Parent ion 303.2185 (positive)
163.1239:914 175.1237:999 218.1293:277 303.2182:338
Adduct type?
[M+H]+
Based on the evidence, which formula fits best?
C17H26N4O
Canonical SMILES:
N(Cc1ccc(C)nc1N1CCCC1)C(=O)NC1(C)CCC1
Identity:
1-{[6-methyl-2-(pyrrolidin-1-yl)pyridin-3-yl]methyl}-3-(1-methylcyclobutyl)urea
Instrument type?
Bruker timsTOF Pro 2
Energy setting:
20 eV
Collision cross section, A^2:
177.1
